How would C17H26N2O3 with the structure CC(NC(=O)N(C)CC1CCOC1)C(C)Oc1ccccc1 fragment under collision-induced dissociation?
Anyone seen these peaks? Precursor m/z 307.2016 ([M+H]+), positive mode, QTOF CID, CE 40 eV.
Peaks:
213.160 (rel. 8)
116.107 (rel. 83)
107.050 (rel. 7)
98.097 (rel. 5)
98.060 (rel. 8)
95.049 (rel. 7)
85.065 (rel. 5)
83.049 (rel. 100)
72.045 (rel. 8)
67.055 (rel. 6)
CCS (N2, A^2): 173.1
